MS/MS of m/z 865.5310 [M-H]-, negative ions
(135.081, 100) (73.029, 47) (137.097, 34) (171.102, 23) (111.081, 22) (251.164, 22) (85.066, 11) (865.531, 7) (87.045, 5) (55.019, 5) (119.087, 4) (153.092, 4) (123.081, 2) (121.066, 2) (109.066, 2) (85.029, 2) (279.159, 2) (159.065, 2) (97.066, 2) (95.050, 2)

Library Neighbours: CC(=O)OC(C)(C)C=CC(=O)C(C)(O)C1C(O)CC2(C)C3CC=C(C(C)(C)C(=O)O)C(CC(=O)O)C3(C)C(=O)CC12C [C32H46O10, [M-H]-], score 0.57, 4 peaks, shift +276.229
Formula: C47H78O14
Fragments: 171.102 C9H15O3-, 137.097 C9H13O-, 135.081 C9H11O-, 111.081 C7H11O-, 73.029 C3H5O2-
Class: Fatty acids and conjugates
Np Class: Polyketides > Polyethers > Polyether ionophores
Name: Dianemycin
Smiles: COC1CCC(OC2CC(C3(C)CCC4(CC(O)C(C)C(C(C)C=C(C)C(=O)C(C)CC(C)C(=O)O)O4)O3)OC3(OC(C4OC(O)(CO)C(C)CC4C)CC3C)C2C)OC1C
Instrument: Orbitrap ID-X, MSn scans merged into one pseudo-MS2
Collision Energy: merged NCE 20/40/45/60
